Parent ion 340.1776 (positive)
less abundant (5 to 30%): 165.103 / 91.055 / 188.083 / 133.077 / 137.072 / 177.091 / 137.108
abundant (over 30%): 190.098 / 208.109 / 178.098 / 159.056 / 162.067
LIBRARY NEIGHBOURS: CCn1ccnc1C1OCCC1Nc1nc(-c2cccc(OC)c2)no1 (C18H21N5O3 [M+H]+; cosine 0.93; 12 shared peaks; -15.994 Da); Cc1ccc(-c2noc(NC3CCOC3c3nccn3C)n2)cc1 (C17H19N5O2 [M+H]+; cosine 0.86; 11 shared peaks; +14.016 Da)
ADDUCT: [M+H]+
CANDIDATE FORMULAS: C9H23FN9O2P (+2.0 ppm), C18H21N5O2 (+2.4 ppm), C16H26N3O3P (-2.5 ppm), C15H31ClNO3P (-7.9 ppm); 33 CHNOPSFCl formulas within 10 ppm
FORMULA: C18H21N5O2
FRAGMENTS: 190.098 C10H12N3O+, 178.098 C9H12N3O+, 165.103 C9H13N2O+, 162.067 C8H8N3O+, 159.056 C9H7N2O+
SMILES: CCn1ccnc1C1OCCC1Nc1nc(-c2ccc(C)cc2)no1
INSTRUMENT: Bruker timsTOF Pro 2
COLLISION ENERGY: 40 eV
CCS: 182.7
